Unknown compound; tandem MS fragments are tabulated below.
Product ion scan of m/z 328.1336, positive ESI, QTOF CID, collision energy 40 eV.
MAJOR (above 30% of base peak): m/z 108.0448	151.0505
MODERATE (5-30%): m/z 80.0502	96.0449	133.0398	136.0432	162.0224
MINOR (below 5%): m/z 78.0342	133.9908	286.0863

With [M+H]+ as the ion type, we get M = 328.1336 - 1.0073 = 327.1263.
Accurate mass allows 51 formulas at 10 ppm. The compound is C14H21N3O4S (+3.2 ppm, 6 rings plus double bonds).
How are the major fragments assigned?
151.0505 C7H7N2O2+, loss of C7H15NO2S
136.0432 C4H10NO2S+, loss of C10H12N2O2
133.0398 C7H5N2O+, loss of C7H17NO3S
108.0448 C6H6NO+, loss of C8H16N2O3S
96.0449 C5H6NO+, loss of C9H16N2O3S
Putative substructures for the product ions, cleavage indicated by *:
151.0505 *Oc1ccc(CNC(*)=O)cn1
136.0432 *N1CCS(=O)(=O)CC1
133.0398 *C(=O)NCc1ccc(*)nc1
108.0448 *Cc1ccc(O*)nc1
Answer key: 1,1-dioxo-N-{[6-(propan-2-yloxy)pyridin-3-yl]methyl}-1lambda6-thiomorpholine-4-carboxamide (C14H21N3O4S); SMILES CC(C)Oc1ccc(CNC(=O)N2CCS(=O)(=O)CC2)cn1
